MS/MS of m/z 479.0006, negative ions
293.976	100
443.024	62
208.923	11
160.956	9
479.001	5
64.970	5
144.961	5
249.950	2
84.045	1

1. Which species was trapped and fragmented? [M+Cl]-
2. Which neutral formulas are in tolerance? C18H18Cl2N2O5S (-0.3 ppm), C14H13FN6O6S2 (-2.3 ppm), C13H20ClF3O7S2 (+4.7 ppm); 193 CHNOPSFCl formulas within 5 ppm
3. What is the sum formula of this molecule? C18H18Cl2N2O5S
4. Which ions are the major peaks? 443.024 C18H17Cl2N2O5S-, 293.976 C10H10Cl2NO3S-, 208.923 C6H3Cl2O2S-
5. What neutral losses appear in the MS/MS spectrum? ClH (hydrogen chloride) to 443.024
6. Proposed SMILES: C1COCCN1S(=O)(=O)c1cc(C(=O)Nc2ccc(OC)cc2)c(Cl)cc1Cl
7. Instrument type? Orbitrap ID-X, MSn scans merged into one pseudo-MS2
8. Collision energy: merged NCE 15/20/40/60
